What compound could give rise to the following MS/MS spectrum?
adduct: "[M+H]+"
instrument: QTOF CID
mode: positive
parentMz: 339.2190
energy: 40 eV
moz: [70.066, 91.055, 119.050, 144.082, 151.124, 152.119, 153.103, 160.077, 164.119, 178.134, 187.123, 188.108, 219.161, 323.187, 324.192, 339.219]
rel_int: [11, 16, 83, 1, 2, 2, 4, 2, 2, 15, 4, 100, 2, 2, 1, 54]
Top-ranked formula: C20H26N4O. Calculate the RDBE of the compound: 10. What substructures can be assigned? amide; aniline nitrogen; benzene ring; piperazine; pyrimidine. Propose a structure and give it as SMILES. c1c(C)nc(C(C)C)nc1N1CCN(C(=O)c2cccc(C)c2)CC1.
